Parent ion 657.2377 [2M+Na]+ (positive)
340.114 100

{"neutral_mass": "317.1239", "formula": "C15H18F3NO3", "instrument": "Bruker timsTOF Pro 2", "collision_energy": "20 eV", "ccs": "246.5"}
